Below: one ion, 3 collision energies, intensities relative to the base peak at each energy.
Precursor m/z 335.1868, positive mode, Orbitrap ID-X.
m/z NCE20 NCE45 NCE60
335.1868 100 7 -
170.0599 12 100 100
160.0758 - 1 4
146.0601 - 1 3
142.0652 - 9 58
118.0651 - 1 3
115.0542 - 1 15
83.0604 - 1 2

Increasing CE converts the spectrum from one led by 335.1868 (C20H23N4O+) to one led by 170.0599 (C11H8NO+).
adduct	[M+H]+
fragments	170.0599 C11H8NO+; 142.0652 C10H8N+
formula	C20H22N4O
smiles	Cn1cncc1C1CCN(C(=O)c2ccc(-n3cccc3)cc2)CC1
